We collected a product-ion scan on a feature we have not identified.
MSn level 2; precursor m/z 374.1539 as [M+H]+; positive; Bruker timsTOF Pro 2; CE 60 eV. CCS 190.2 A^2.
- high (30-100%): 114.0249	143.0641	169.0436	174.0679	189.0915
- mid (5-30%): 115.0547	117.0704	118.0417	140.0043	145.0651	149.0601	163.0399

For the [M+H]+ case the neutral comes to 374.1539 - 1.0073 = 373.1466 Da.
We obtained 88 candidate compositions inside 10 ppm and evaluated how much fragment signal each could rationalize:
C12H23N9OS2 -0.2 ppm, 100%
C16H24FN3O4S -1.4 ppm, 100%
C19H23N3O3S +1.6 ppm, 100%
C17H25FNO5P +3.2 ppm, 100%
Same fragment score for C19H23N3O3S and C12H23N9OS2; reported formula C19H23N3O3S (error +1.6 ppm, RDBE 10).
Candidate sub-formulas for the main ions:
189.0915 C12H13O2+, loss of C7H11N3OS
169.0436 C7H9N2OS+, loss of C12H15NO2
149.0601 C9H9O2+, loss of C10H15N3OS
143.0641 C6H11N2S+, loss of C13H13NO3
140.0043 C5H4N2OS+, loss of C14H20NO2
117.0704 C9H9+, loss of C10H15N3O3S
114.0249 C4H6N2S+, loss of C15H18NO3
Name: 2-(2,3-dihydro-1,4-benzodioxin-6-yl)-N-(4-propyl-1,3-thiazol-2-yl)pyrrolidine-1-carboxamide; Formula: C19H23N3O3S; SMILES: s1cc(CCC)nc1NC(=O)N1CCCC1c1ccc2c(c1)OCCO2
